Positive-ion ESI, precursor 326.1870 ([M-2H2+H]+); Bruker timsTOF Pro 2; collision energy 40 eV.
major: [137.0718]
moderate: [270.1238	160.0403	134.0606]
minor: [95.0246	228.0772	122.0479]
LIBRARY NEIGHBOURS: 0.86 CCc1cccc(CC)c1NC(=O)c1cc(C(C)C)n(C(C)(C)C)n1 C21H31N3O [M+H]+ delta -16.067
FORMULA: C19H27N3O2
PRECURSOR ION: C19H24N3O2+
SMILES: c1ccc(C)c(C(C)(C)CNC(=O)N(C)Cc2c(C)noc2C)c1
NAME: 3-[(3,5-dimethyl-1,2-oxazol-4-yl)methyl]-3-methyl-1-[2-methyl-2-(2-methylphenyl)propyl]urea
